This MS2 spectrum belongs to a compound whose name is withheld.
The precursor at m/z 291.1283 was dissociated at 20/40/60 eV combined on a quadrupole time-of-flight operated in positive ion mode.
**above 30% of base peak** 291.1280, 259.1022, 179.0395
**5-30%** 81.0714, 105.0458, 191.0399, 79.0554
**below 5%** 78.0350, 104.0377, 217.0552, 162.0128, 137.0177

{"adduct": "[M+H]+", "formula": "C14H18N4OS", "smiles": "COC1CCCCC1Nc1nnc(-c2ccccn2)s1", "name": "N-(2-methoxycyclohexyl)-5-(pyridin-2-yl)-1,3,4-thiadiazol-2-amine"}
